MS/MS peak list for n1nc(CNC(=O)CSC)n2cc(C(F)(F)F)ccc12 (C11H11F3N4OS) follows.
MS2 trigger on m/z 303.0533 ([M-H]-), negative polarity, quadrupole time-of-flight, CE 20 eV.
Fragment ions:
**+++, over 30%** 186.0284 235.0437 237.0602 257.0659 303.0545
**++, 5 to 30%** 213.0393 217.0531 288.0297
